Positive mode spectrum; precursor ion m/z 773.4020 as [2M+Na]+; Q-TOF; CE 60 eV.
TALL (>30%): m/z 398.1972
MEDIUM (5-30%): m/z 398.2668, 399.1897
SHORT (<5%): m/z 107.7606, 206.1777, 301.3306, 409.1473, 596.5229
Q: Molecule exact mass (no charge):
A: 375.2059
Q: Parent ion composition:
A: C44H50N10NaO2+
Q: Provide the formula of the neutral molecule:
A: C22H25N5O
Q: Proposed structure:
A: c1cc(-n2cnnc2)c(C(=O)N2CCN(Cc3ccccc3)C(C)C2)cc1C
Q: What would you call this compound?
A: 1-benzyl-2-methyl-4-[5-methyl-2-(4H-1,2,4-triazol-4-yl)benzoyl]piperazine
